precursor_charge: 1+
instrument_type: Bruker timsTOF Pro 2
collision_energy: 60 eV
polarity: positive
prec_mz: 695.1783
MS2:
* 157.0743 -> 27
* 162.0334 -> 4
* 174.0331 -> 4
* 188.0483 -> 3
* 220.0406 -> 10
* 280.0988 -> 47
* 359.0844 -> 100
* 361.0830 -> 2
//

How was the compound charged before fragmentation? [2M+Na]+
What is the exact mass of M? 336.0944
State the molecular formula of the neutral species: C16H17FN2O3S
Looking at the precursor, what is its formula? C32H34F2N4NaO6S2+
Equivalents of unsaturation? 9
Proposed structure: CC(NC(=O)c1ccccc1F)c1ccccc1NS(C)(=O)=O
